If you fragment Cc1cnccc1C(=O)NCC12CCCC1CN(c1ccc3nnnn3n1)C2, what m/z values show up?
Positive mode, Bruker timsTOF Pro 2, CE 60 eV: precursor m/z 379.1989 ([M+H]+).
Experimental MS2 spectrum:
{77.039, 9},{79.055, 10},{80.050, 12},{91.055, 10},{92.050, 100},{93.071, 12},{94.065, 12},{95.086, 17},{105.070, 8},{110.097, 13},{118.067, 10},{119.062, 6},{120.045, 73},{122.097, 33},{137.072, 9},{145.077, 24},{146.098, 7},{149.072, 7},{173.083, 6},{173.109, 7}
Collision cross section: 183.3
